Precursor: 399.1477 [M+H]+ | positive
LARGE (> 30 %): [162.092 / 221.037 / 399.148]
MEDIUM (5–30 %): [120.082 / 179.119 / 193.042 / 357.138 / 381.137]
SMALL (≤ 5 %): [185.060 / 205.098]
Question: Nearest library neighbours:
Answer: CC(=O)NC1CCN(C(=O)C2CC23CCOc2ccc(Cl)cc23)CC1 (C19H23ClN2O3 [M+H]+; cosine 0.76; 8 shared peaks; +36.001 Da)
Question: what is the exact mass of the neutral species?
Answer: 398.1397
Question: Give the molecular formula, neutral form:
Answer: C22H23ClN2O3
Question: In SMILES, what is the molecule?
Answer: CC(=O)Nc1ccc(CCNC(=O)C2CC23CCOc2ccc(Cl)cc23)cc1
Question: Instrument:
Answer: Bruker timsTOF Pro 2
Question: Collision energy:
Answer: 20 eV
Question: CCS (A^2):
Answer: 191.9
